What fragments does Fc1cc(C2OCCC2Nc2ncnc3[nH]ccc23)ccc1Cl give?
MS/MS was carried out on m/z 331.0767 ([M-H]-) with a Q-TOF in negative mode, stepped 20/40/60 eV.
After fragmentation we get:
strong (>30%): 133.0520 [C6H5N4-] 331.0771 [C16H13ClFN4O-]
medium (5-30%): 91.0310 106.0419 132.0441
weak (<5%): 171.0676 [C9H7N4-] 301.0666 [C15H11ClFN4-] 128.9912 [C6H3ClF-] 131.0368 [C6H3N4-]
